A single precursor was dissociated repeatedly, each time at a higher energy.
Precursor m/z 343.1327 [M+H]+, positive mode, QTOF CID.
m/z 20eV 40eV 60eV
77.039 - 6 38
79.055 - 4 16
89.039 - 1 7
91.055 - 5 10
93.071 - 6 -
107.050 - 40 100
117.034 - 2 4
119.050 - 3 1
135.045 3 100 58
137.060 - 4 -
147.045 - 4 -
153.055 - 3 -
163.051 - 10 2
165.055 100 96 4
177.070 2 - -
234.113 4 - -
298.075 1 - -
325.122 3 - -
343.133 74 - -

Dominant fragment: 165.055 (C9H9O3+) at low energy, 107.050 (C7H7O+) at high energy.
- Key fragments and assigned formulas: 165.055 C9H9O3+, 135.045 C8H7O2+, 107.050 C7H7O+, 79.055 C6H7+, 77.039 C6H5+
- Chemical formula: C15H22N2O5S
- SMILES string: CCNS(=O)(=O)C1CCN(Cc2cc(C(=O)O)ccc2OC)C1
